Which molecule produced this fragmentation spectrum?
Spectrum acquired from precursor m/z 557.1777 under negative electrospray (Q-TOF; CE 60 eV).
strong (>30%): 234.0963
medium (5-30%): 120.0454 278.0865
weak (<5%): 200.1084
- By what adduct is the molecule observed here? [2M-H]-
- What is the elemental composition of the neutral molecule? C14H17NO3S
- Tentative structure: CC1(CNC(=O)c2cccc(C(=O)O)c2)CCCS1
